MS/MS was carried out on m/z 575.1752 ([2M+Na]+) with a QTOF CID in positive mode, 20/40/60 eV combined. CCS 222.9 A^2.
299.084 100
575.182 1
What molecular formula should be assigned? C14H16N2O2S.
